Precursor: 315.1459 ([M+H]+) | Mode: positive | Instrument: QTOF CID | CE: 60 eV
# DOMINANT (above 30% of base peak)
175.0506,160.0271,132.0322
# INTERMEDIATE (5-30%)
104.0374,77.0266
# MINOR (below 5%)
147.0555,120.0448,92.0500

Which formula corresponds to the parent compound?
C16H18N4O3
Best-matching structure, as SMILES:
COc1cccn2ncc(C(=O)N3CC(=O)N(CC4CC4)C3)c12
